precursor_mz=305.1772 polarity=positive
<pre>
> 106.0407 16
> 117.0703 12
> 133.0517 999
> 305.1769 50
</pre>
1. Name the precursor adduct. [M+H]+
2. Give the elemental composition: C19H20N4
3. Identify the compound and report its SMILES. N#Cc1cnc(N2CC3(CCCCC3)C2c2ccccc2)cn1
4. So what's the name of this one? 5-{1-phenyl-2-azaspiro[3.5]nonan-2-yl}pyrazine-2-carbonitrile
5. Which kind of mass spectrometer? Bruker timsTOF Pro 2
6. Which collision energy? 20 eV
7. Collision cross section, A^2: 178.8
